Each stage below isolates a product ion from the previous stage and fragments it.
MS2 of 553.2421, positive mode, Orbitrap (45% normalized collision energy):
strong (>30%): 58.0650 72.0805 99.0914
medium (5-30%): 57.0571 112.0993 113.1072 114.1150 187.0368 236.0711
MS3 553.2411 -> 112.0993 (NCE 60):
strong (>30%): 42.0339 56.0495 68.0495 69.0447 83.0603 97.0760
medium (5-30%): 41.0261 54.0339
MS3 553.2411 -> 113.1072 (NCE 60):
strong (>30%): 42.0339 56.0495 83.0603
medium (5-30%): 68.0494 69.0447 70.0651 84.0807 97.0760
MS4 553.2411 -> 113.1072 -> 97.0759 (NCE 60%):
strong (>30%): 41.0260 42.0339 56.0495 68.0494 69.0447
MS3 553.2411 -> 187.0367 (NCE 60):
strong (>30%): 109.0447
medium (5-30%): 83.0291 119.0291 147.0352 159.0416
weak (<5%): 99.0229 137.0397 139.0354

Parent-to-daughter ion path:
C30H32F3N4O3+ -(C24H20F3N2O3)-> C6H12N2+
C30H32F3N4O3+ -(C24H19F3N2O3)-> C6H13N2+ -(CH4)-> C5H9N2+
C30H32F3N4O3+ -(C21H26N4O2)-> C9H6F3O+
Adduct	[M+H]+
Formula	C30H31F3N4O3
Class	Benzenoids > Benzene and substituted derivatives > Anilides
Smiles	C(c1ccc(C(=O)Nc2ccc(C)c(Oc3ccc4c(c3)CC(=O)N4)c2)cc1C(F)(F)F)N1CCN(CC)CC1
Name	DDR1-IN-1
